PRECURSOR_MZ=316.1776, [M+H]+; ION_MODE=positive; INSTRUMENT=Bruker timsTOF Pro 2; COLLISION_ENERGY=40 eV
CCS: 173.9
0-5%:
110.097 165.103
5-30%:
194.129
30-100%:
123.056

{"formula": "C16H21N5O2", "groups": "amide; pyrrolidine; pyrazole", "smiles": "Cc1noc(C23CCCC2CN(C(=O)c2n[nH]c(C)c2C)C3)n1"}
